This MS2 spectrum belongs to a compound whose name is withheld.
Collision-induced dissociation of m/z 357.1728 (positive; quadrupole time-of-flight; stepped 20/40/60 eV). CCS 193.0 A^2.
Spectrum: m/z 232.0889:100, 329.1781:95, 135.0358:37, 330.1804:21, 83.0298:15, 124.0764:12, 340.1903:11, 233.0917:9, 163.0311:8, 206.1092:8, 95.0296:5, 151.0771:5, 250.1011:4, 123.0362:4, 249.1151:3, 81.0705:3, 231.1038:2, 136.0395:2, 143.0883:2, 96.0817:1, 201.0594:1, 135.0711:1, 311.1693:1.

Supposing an [M+H-NH3]+ ion, M works out to 357.1728 + 16.0193 = 373.1921 Da.
Exam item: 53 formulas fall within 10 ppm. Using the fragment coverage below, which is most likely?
C20H28N3O2P +0.4 ppm, 82%
C19H24FN5O2 +1.8 ppm, 88%
C17H29FN3O3P -2.6 ppm, 91%
C14H27N7O3S +6.6 ppm, 84%
Tied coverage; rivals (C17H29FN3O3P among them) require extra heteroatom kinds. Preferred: C19H24FN5O2, +1.8 ppm, RDBE 10.
Explained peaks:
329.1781 C18H22FN4O+, loss of carbon monoxide (CO)
249.1151 C12H14FN4O+, loss of C7H8O
232.0889 C12H11FN3O+, loss of C7H11NO
206.1092 C11H13FN3+, loss of C8H9NO2
95.0296 C6H4F+, loss of C13H18N4O2
Substructure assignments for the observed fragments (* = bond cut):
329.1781 *C1(NC(=O)c2nc(CCC)n(-c3ccccc3F)n2)CCCCC1
249.1151 *NC(=O)c1nc(CCC)n(-c2ccccc2F)n1
232.0889 *C(=O)c1nc(CCC)n(-c2ccccc2F)n1
206.1092 *c1nc(CCC)n(-c2ccccc2F)n1
This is N-(1-carbamoylcyclohexyl)-1-(2-fluorophenyl)-5-propyl-1H-1,2,4-triazole-3-carboxamide (C19H24FN5O2): C(CC)c1nc(C(=O)NC2(C(N)=O)CCCCC2)nn1-c1ccccc1F
